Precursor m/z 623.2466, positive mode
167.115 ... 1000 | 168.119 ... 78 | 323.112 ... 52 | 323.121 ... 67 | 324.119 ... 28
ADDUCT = [2M+Na]+
FORMULA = C14H18F2N2O3
FRAGMENTS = 167.115 C7H16N2NaO+
SMILES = CC(C)NC(=O)CC(C)NC(=O)c1c(O)cc(F)cc1F
INSTRUMENT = Bruker timsTOF Pro 2
COLLISION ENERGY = 60 eV
CCS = 236.2
